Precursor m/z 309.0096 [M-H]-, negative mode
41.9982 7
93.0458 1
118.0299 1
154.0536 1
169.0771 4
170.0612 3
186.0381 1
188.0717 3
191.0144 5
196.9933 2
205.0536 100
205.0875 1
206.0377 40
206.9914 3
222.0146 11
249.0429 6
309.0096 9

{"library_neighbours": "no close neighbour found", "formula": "C13H11ClN2O3S", "groups": "benzene ring, aryl chloride", "smiles": "CC(=NCc1cccc(Cl)c1)c1c(O)sc(=O)[nH]c1=O", "instrument": "Orbitrap ID-X, MSn scans merged into one pseudo-MS2", "collision_energy": "merged NCE 20/30/40/60"}
